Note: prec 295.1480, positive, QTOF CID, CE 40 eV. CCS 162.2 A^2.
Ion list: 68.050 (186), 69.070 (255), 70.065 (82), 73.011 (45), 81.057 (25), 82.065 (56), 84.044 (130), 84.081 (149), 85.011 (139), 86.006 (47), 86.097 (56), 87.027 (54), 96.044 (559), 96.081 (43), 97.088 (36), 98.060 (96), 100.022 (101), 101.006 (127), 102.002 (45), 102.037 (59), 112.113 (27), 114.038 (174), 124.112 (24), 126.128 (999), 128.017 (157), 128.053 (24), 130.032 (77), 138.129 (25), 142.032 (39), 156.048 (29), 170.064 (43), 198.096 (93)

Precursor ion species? [M+H]+. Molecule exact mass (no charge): 294.1402. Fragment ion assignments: 126.128 C8H16N+, 96.044 C5H6NO+, 69.070 C5H9+. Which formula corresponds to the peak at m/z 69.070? C5H9+. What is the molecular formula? C15H22N2O2S. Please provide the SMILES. Cc1cc(CSCC(=O)N(C2CC2)C(C)C2CC2)on1.
